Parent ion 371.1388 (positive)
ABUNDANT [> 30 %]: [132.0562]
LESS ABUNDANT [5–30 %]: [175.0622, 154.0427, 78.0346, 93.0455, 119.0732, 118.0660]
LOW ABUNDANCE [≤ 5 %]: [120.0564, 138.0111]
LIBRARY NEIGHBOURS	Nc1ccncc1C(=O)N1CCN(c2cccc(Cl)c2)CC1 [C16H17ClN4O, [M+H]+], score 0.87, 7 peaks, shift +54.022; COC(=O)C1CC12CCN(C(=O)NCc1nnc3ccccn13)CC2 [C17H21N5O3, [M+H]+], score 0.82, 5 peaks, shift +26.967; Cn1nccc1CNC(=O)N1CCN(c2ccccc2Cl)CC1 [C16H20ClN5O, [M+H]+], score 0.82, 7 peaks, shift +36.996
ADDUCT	[M+H]+
FORMULA	C18H19ClN6O
RDBE	12
SMILES	N1(C(=O)NCc2nnc3ccccn23)CCN(c2ccccc2Cl)CC1
INSTRUMENT	Bruker timsTOF Pro 2
COLLISION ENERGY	60 eV
CCS	191.3
